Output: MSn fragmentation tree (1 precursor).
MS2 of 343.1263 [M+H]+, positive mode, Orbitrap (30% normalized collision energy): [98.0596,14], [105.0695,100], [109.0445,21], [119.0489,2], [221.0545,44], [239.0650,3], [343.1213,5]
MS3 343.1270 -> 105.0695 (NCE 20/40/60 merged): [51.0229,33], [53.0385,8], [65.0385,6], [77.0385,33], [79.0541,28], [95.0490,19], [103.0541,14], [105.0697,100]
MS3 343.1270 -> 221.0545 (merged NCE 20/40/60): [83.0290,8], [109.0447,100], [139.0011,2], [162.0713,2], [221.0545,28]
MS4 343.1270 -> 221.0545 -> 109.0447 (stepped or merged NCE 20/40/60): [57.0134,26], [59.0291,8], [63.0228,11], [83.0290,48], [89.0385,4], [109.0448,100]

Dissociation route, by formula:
C19H20FN2OS+ -(C11H11FN2OS)-> C8H9+
C19H20FN2OS+ -(C8H10O)-> C11H10FN2S+ -(C4H4N2S)-> C7H6F+
Formula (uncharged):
C19H19FN2OS
Enter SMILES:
Cc1ccc(Cn2c(CO)cnc2SCc2ccccc2F)cc1
